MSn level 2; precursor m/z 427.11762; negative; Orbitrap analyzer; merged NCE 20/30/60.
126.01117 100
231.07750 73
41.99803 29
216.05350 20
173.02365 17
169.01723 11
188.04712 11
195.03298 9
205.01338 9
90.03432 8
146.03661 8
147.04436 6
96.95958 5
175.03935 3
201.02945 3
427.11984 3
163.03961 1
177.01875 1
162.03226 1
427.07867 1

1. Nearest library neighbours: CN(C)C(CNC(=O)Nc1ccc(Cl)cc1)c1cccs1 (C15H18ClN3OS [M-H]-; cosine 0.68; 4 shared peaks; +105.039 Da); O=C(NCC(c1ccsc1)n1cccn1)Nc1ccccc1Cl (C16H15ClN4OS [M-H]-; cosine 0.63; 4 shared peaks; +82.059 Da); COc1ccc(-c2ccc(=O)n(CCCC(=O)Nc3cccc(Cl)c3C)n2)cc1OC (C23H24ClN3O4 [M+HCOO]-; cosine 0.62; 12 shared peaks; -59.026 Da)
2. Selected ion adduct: [M-H]-
3. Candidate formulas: C25H15F3N4 (0.0 ppm), C21H21ClN4O4 (-0.6 ppm), C12H14F6N10O (-1.7 ppm); 126 CHNOPSFCl formulas within 5 ppm
4. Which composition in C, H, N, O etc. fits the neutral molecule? C21H21ClN4O4
5. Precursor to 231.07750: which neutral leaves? C9H9ClN2O
6. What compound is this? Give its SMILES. COc1ccc(-c2ccc(=O)n(CCNC(=O)Nc3ccccc3Cl)n2)cc1OC
